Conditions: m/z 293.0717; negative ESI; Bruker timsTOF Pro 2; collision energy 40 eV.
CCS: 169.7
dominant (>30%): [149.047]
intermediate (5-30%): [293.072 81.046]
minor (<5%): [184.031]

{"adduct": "[M-H]-", "formula": "C12H14N4O3S", "fragments": "81.046 C4H5N2-", "smiles": "CCc1nc(NC(=O)c2ccnn2C)sc1C(=O)OC"}
